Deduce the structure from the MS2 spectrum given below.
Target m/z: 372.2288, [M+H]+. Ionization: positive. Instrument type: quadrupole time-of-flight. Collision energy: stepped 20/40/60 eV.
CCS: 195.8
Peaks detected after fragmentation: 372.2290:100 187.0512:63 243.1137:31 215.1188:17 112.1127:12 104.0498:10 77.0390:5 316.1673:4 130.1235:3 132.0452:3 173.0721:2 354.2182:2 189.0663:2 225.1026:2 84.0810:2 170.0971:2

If [M+H]+ is correct, the neutral compound is 372.2288 - 1.0073 = 371.2215 Da.
Considering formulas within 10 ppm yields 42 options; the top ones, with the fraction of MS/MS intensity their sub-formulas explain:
C21H29N3O3 +1.7 ppm, 98%
C18H33ClF3NO +3.4 ppm, 75%
C16H30ClN7O +4.0 ppm, 84%
C14H34FN5OS2 +7.1 ppm, 72%
Formula C21H29N3O3 matches the most product ion signal (+1.7 ppm, 9 rings plus double bonds).
Product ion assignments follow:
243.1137 C14H15N2O2+, loss of C7H15NO
215.1188 C13H15N2O+, loss of C8H15NO2
187.0512 C10H7N2O2+, loss of C11H23NO
112.1127 C7H14N+, loss of C14H16N2O3
104.0498 C7H6N+, loss of C14H24N2O3
Structure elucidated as CC(C)COc1cn(-c2ccccc2)nc1C(=O)N1CCCCC1CCO; its formula is C21H29N3O3.
